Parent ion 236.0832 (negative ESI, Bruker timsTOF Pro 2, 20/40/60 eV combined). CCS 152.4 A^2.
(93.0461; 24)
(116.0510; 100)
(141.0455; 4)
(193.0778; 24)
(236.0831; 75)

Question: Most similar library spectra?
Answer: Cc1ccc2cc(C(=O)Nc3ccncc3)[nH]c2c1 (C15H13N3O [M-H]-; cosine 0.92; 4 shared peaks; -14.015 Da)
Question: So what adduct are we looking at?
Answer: [M-H]-
Question: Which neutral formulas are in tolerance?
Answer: C14H11N3O (+1.1 ppm), C12H16NO2P (-5.9 ppm), C13H16ClNO (-6.6 ppm), C9H11F4N3 (+6.6 ppm), C7H8FN9 (+7.6 ppm); 9 CHNOPSFCl formulas within 10 ppm
Question: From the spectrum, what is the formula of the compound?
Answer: C14H11N3O
Question: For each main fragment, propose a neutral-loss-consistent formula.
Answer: 141.0455 C9H5N2-; 116.0510 C8H6N-; 93.0461 C5H5N2-
Question: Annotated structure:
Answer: O=C(Nc1ccncc1)c1cc2ccccc2[nH]1
